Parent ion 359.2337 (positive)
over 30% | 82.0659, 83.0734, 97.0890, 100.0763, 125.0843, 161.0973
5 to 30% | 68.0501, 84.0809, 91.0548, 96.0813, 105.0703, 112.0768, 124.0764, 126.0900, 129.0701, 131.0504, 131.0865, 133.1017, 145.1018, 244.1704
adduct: [M+H]+
formula: C21H30N2O3
precursor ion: C21H31N2O3+
smiles: O=C(COc1ccc2c(c1)CCCC2)N1CCCC1CN1CCOCC1
name: 1-{2-[(morpholin-4-yl)methyl]pyrrolidin-1-yl}-2-(5,6,7,8-tetrahydronaphthalen-2-yloxy)ethan-1-one
instrument: Bruker timsTOF Pro 2
collision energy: 60 eV
ccs: 184.2
